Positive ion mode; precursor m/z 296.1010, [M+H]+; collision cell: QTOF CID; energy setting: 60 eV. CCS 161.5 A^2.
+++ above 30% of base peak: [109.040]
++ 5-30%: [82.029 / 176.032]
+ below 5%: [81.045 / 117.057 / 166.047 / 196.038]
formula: C14H12F3N3O
fragments: 109.040 C5H5N2O+
smiles: Cn1cc(C(=O)N2CCc3c2cccc3C(F)(F)F)cn1
